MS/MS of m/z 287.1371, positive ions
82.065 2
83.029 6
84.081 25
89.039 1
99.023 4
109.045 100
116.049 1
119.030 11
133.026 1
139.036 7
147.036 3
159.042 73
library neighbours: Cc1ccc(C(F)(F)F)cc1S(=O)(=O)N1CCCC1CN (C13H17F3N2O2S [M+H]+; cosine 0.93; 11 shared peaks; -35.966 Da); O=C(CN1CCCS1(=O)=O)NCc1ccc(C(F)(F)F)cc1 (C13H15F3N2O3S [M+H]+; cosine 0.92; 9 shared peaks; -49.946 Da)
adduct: [M+H]+
neutral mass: 286.1293
candidate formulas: C9H15FN8O2 (-1.3 ppm), C14H17F3N2O (+1.8 ppm), C11H18F4N2O2 (-2.2 ppm), C8H22N4O5S (-4.4 ppm), C9H18N8OS (-9.1 ppm); 29 CHNOPSFCl formulas within 10 ppm
formula: C14H17F3N2O
fragments: 159.042 C8H6F3+; 119.030 C8H4F+; 109.045 C7H6F+; 99.023 C8H3+; 84.081 C5H10N+
groups: lactam, secondary amine, benzene ring, trifluoromethyl
smiles: FC(F)(F)c1ccccc1CNC1CCCCNC1=O
name: 3-({[2-(trifluoromethyl)phenyl]methyl}amino)azepan-2-one
instrument: Bruker timsTOF Pro 2
collision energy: 60 eV
ccs: 158.5
